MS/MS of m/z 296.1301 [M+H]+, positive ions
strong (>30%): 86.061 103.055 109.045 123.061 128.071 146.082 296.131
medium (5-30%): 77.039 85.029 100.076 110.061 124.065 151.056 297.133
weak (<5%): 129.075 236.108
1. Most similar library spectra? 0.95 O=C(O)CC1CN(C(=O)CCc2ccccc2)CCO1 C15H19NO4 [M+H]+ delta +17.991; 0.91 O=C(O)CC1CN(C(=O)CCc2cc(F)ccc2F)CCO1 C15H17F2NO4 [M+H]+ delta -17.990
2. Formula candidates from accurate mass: C8H18FN7O2S (+0.5 ppm), C15H18FNO4 (+2.8 ppm), C10H18F5NO3 (+7.2 ppm), C12H22FNO4S (-8.6 ppm); 26 CHNOPSFCl formulas within 10 ppm
3. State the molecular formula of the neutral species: C15H18FNO4
4. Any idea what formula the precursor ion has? C15H19FNO4+
5. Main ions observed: 151.056 C9H8FO+, 146.082 C6H12NO3+, 128.071 C6H10NO2+, 123.061 C8H8F+, 109.045 C7H6F+, 100.076 C5H10NO+, 86.061 C4H8NO+, 77.039 C6H5+
6. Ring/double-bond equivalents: 7
7. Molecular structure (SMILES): O=C(O)CC1CN(C(=O)CCc2ccccc2F)CCO1
8. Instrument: Bruker timsTOF Pro 2
9. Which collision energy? 20/40/60 eV combined
10. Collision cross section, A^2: 159.7
